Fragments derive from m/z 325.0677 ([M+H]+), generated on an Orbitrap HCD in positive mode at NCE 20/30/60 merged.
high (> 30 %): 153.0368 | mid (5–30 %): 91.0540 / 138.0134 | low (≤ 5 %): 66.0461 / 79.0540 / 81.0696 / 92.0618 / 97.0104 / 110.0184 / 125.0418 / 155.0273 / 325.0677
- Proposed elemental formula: C14H16N2O3S2
- Proposed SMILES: CCc1sc(C(=O)NCc2nc(C)c(C(=O)O)s2)cc1C
